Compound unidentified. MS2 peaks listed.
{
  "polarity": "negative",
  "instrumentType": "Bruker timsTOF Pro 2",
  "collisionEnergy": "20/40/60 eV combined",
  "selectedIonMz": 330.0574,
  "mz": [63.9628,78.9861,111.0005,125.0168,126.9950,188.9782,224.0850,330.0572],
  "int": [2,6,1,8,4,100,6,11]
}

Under [M-H]-, neutral M equals 330.0574 + 1.0073 = 331.0647 Da.
Tolerance 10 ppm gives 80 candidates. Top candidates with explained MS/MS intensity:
C14H18ClNO4S +0.5 ppm, 100%
C9H15F2N3O6S -0.9 ppm, 100%
C12H17N3O4S2 -4.1 ppm, 100%
Coverage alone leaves C14H18ClNO4S and C12H17N3O4S2 tied. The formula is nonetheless C14H18ClNO4S (+0.5 ppm, RDBE 6).
Interpreting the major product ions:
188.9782 C7H6ClO2S-, loss of C7H11NO2
78.9861 CH3O2S-, loss of C13H14ClNO2
Name: 2-(4-chlorobenzenesulfonyl)-N-[1-(oxolan-2-yl)ethyl]acetamide; Formula: C14H18ClNO4S; SMILES: CC(NC(=O)CS(=O)(=O)c1ccc(Cl)cc1)C1CCCO1
